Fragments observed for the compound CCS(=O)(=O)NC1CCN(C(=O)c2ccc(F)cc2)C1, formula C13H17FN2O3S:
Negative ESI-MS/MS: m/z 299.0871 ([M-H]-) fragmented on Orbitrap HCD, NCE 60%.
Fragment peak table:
41.998/65,
61.970/45,
63.962/1000,
64.969/246,
78.973/51,
79.980/252,
93.001/241,
95.029/103,
108.011/107,
120.011/72,
129.012/32,
204.069/20
